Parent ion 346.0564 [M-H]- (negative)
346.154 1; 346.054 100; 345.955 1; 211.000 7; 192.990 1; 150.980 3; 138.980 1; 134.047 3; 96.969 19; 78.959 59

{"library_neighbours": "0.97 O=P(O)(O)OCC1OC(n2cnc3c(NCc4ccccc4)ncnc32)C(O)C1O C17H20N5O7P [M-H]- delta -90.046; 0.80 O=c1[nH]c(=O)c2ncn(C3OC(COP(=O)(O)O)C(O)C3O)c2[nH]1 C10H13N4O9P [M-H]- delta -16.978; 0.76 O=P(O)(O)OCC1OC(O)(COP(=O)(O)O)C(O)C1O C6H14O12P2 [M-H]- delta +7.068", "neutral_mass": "347.0631", "formula": "C10H14N5O7P", "fragments": "150.980 C3H4O5P-; 96.969 H2O4P-; 78.959 O3P-", "class": "Nucleosides, nucleotides, and analogues > Purine nucleotides > Purine ribonucleotides", "np_class": "Carbohydrates; Nucleosides; Purine nucleos(t)ides", "name": "5'-adenylic acid", "smiles": "Nc1ncnc2c1ncn2C1OC(COP(=O)(O)O)C(O)C1O", "instrument": "Orbitrap ID-X", "collision_energy": "NCE 20"}
